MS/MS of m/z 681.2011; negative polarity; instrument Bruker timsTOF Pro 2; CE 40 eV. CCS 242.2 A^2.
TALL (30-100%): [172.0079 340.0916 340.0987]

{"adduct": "[2M-H]-", "neutral_mass": "341.1045", "formula": "C14H19N3O5S", "fragments": "172.0079 C6H6NO3S-", "groups": "amide, lactam, sulfonamide, benzene ring", "smiles": "c1(S(N)(=O)=O)ccc(OCC(=O)NC2CCCCNC2=O)cc1", "name": "N-(2-oxoazepan-3-yl)-2-(4-sulfamoylphenoxy)acetamide"}
